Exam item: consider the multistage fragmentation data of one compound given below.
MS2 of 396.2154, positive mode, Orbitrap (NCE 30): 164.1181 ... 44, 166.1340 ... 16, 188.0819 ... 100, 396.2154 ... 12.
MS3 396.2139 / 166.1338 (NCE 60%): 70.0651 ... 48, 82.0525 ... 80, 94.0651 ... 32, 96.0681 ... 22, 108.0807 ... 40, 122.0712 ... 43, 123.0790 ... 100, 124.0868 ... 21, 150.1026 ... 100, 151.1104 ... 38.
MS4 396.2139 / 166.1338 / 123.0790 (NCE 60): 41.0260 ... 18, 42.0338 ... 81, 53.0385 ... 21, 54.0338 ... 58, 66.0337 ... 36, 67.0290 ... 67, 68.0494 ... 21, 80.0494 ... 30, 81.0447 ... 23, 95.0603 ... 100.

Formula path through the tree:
C20H26N7O2+, minus C11H10N4O2 gives C9H16N3+, minus C3H7 gives C6H9N3+
What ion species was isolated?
[M+H]+
Predicted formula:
C20H25N7O2
Proposed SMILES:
Cc1cc(N2CCCC(NC(=O)c3cnc4c(cnn4C(C)C)c3)C2=O)n(C)n1
